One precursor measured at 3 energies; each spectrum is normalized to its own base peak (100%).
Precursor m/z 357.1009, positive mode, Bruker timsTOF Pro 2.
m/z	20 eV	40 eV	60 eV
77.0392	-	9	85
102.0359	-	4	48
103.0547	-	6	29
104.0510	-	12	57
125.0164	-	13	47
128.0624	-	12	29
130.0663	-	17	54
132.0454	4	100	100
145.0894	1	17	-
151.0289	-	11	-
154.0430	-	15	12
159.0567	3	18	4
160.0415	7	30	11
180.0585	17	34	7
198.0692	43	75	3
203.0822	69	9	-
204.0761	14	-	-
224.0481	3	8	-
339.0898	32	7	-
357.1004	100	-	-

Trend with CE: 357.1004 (C19H18ClN2O3+) dominant early, 132.0454 (C8H6NO+) dominant late.
Question: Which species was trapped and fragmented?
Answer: [M+H]+
Question: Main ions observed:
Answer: 339.0898 C19H16ClN2O2+; 203.0822 C11H11N2O2+; 198.0692 C10H13ClNO+; 180.0585 C10H11ClN+; 160.0415 C9H6NO2+; 154.0430 C8H9ClN+; 145.0894 C10H11N+; 132.0454 C8H6NO+
Question: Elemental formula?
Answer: C19H17ClN2O3
Question: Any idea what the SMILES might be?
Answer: O=C(Cc1noc2ccccc12)N1CCOC(c2cccc(Cl)c2)C1
